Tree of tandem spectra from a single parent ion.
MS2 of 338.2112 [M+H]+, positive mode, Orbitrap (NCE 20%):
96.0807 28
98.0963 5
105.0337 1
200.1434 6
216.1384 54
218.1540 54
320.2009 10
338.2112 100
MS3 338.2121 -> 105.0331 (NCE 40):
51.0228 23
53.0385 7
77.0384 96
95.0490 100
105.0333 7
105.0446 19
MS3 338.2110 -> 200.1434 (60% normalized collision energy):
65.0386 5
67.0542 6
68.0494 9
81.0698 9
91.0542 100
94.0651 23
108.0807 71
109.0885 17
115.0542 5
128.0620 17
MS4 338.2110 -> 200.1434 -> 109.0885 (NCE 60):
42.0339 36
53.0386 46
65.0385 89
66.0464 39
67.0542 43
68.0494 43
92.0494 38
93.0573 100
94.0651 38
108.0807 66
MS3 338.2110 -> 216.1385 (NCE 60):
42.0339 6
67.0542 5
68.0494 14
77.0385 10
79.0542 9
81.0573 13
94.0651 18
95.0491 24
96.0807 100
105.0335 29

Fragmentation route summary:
C22H28NO2+ -(C15H23NO)-> C7H5O+
C22H28NO2+ -(C8H10O2)-> C14H18N+ -(C7H7)-> C7H11N+
C22H28NO2+ -(C8H10O)-> C14H18NO+
Question: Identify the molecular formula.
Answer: C22H27NO2
Question: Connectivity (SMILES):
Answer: c1ccccc1C(O)CC1CCCC(CC(=O)c2ccccc2)N1C
Question: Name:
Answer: lobeline
Question: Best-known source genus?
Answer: Lobelia
